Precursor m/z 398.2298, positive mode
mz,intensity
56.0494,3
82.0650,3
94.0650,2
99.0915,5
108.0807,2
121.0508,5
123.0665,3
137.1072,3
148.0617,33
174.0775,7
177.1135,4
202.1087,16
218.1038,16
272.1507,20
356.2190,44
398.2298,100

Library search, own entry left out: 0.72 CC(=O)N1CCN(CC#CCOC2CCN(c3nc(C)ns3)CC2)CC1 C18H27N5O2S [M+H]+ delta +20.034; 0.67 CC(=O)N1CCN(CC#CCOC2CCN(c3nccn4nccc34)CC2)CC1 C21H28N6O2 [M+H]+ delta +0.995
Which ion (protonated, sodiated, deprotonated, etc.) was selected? [M+H]+
Formula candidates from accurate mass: C20H27N7O2 (-0.3 ppm), C18H36ClNO6 (-1.5 ppm), C14H33Cl2N9 (-2.7 ppm), C25H32FNS (-3.6 ppm); 28 CHNOPSFCl formulas within 5 ppm
Give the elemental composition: C20H27N7O2
SMILES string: CC(=O)N1CCN(CC#CCOC2CCN(c3ccc4nncn4n3)CC2)CC1
Instrument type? Orbitrap ID-X
CE: merged NCE 20/45/60
